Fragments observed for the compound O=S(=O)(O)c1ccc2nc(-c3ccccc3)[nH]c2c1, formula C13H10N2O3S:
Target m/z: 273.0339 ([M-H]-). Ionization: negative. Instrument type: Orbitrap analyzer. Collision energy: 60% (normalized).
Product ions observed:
mass/charge | I | Ion
79.957 | 7 | O3S-
193.076 | 100 | C13H9N2-
